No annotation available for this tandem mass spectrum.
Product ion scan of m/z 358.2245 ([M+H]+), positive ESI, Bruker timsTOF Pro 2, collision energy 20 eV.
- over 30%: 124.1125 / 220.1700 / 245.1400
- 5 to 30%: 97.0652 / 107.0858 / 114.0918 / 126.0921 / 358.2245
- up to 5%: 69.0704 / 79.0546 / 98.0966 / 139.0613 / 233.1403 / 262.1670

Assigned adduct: [M+H]+. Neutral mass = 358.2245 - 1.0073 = 357.2172 Da.
Accurate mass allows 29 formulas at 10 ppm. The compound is C19H27N5O2 (+2.1 ppm, 9 rings plus double bonds).
Interpretation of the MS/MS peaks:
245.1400 C13H17N4O+, loss of C6H11NO
220.1700 C14H22NO+, loss of C5H6N4O
126.0921 C7H12NO+, loss of C12H16N4O
124.1125 C8H14N+, loss of C11H14N4O2
114.0918 C6H12NO+, loss of C13H16N4O
107.0858 C8H11+, loss of C11H17N5O2
97.0652 C6H9O+, loss of C13H19N5O
Matched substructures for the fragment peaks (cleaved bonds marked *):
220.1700 *C1CCN(C(=O)C2CC(C)C2)C12CCCC2
126.0921 *CN(*)C(=O)C1CC(C)C1
124.1125 *C1CCN(*)C12CCCC2
114.0918 *N(*)C(=O)C1CC(C)C1
Compound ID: 3-amino-N-[1-(3-methylcyclobutanecarbonyl)-1-azaspiro[4.4]nonan-4-yl]pyrazine-2-carboxamide; molecular formula C19H27N5O2; SMILES CC1CC(C(=O)N2CCC(NC(=O)c3nccnc3N)C23CCCC3)C1
